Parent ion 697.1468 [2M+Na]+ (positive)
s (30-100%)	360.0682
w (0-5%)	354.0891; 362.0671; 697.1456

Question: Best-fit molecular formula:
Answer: C16H16FNO4S
Question: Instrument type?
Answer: Bruker timsTOF Pro 2
Question: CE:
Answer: 20 eV
Question: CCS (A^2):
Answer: 250.4
